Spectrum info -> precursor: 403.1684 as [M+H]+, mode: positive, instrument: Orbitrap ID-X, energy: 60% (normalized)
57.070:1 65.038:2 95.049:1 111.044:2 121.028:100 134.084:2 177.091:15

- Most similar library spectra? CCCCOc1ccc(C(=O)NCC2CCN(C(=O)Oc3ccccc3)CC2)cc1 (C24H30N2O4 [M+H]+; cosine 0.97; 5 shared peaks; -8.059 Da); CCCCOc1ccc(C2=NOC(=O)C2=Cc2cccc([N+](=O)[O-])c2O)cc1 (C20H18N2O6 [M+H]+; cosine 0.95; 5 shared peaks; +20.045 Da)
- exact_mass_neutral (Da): 402.1613
- What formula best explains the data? C21H26N2O4S
- Top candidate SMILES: c1cc(OCCCC)ccc1C(=O)Nc1ccc(N2CCCCS2(=O)=O)cc1
